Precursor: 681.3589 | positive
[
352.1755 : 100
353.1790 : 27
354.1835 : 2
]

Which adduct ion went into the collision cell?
[2M+Na]+
Composition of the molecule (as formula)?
C17H23N5O2
What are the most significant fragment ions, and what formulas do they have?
352.1755 C17H23N5NaO2+
Instrument:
Bruker timsTOF Pro 2
CE:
stepped 20/40/60 eV
Collision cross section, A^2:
249.7
